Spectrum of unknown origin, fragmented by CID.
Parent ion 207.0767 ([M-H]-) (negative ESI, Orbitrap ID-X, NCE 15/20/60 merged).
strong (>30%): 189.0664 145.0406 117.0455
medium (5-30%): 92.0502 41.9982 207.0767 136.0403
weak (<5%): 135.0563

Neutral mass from [M-H]-: 207.0767 + 1.0073 = 208.0840 Da.
Entry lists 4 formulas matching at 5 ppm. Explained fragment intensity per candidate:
C5H13ClN6O +0.2 ppm, 75%
C8H14F2N2S -2.9 ppm, 11%
C10H12N2O3 -3.9 ppm, 100%
C10H15ClF2 +4.5 ppm, 0%
The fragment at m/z 117.0455 argues against C5H13ClN6O, since only C10H12N2O3 gives a fit, namely C7H5N2-.
The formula C10H12N2O3 best accounts for the observed fragments, at -3.9 ppm and RDBE 6.
With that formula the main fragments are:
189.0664 C10H9N2O2-, loss of water (H2O)
145.0406 C8H5N2O-, loss of C2H6O2
135.0563 C7H7N2O-, loss of C3H4O2
117.0455 C7H5N2-, loss of C3H6O3
92.0502 C6H6N-, loss of C4H5NO3
41.9982 CNO-, loss of C9H11NO2; cyanate
The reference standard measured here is Anthraniloylalanin, C10H12N2O3, CC(NC(=O)c1ccccc1N)C(=O)O.
Class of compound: Benzene and substituted derivatives / Benzoic acids and derivatives
